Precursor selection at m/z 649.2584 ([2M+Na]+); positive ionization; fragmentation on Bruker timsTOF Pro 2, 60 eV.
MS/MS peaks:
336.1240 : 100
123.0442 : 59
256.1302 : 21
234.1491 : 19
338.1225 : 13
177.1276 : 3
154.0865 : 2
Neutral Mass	313.1348
Precursor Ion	C30H46N2NaO8S2+
Fragments	336.1240 C15H23NNaO4S+; 256.1302 C14H19NNaO2+; 234.1491 C14H20NO2+; 123.0442 C7H7O2+
Formula	C15H23NO4S
Rdbe	5
Groups	amide; sulfone; furan
Smiles	c1(C)cc(C)oc1C(=O)N(C)C1CCCCC1S(C)(=O)=O
Name	N-(2-methanesulfonylcyclohexyl)-N,3,5-trimethylfuran-2-carboxamide
